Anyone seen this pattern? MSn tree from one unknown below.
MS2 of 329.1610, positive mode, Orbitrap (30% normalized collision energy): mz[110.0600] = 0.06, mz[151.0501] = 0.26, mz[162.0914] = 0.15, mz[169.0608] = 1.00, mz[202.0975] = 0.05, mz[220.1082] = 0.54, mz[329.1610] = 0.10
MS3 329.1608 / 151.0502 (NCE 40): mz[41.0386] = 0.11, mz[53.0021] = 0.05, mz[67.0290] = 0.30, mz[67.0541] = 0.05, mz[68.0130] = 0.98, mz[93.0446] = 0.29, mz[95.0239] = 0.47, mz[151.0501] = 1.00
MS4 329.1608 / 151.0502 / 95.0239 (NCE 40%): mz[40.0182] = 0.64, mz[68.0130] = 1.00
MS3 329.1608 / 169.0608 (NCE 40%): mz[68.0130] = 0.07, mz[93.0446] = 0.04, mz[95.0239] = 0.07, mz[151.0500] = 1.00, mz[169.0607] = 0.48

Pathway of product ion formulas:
C17H21N4O3+, minus C10H14N2O gives C7H7N2O2+, minus C3H4O gives C4H3N2O+
{"adduct": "[M+H]+", "formula": "C17H20N4O3", "smiles": "Cc1cccc(OC2CCN(C(=O)c3cc4n(n3)CCCO4)C2)n1"}
